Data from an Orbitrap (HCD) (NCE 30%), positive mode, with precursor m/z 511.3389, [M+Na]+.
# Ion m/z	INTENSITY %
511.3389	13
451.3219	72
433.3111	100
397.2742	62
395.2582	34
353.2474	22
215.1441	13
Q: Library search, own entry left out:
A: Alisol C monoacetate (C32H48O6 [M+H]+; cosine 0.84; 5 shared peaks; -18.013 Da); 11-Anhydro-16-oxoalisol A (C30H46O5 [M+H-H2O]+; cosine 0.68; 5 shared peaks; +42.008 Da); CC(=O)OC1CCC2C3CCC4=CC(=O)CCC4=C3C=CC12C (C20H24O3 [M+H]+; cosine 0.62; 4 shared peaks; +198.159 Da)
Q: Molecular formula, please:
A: C30H48O5
Q: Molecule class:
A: Triterpenoids
Q: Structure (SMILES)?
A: CC1CC(C(O)C(C)(C)O)OC2CC3(C)C(=C12)CC(O)C1C2(C)CCC(=O)C(C)(C)C2CCC13C
Q: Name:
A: alisol F
